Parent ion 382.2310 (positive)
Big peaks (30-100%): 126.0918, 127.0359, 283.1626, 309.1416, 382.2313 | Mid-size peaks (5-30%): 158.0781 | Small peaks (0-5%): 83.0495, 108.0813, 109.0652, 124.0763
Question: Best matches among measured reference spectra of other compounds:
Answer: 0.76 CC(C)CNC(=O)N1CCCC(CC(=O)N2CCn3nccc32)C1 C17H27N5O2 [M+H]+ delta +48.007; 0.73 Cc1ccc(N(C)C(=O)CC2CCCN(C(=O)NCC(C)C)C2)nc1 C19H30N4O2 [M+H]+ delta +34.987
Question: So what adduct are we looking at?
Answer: [M+H]+
Question: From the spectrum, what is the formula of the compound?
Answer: C20H29F2N3O2
Question: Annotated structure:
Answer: CC(C)CNC(=O)N1CCCC(CC(=O)N(C)Cc2c(F)cccc2F)C1
Question: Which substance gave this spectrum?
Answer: 3-({[(2,6-difluorophenyl)methyl](methyl)carbamoyl}methyl)-N-(2-methylpropyl)piperidine-1-carboxamide
Question: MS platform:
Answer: Bruker timsTOF Pro 2
Question: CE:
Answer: 20/40/60 eV combined
Question: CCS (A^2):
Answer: 192.6
